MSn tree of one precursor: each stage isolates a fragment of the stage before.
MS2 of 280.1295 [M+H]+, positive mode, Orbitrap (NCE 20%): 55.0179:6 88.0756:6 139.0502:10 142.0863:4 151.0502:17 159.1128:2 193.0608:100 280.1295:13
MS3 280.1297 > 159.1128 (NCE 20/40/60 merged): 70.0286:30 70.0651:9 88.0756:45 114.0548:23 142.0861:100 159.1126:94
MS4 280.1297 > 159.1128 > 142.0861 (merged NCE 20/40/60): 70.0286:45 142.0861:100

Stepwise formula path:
C13H18N3O4+ -(C6H3NO2)-> C7H15N2O2+ -(H3N)-> C7H12NO2+
From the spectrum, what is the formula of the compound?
C13H17N3O4
What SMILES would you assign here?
O=C(NCCC(=O)N1CCOCC1)c1ncccc1O
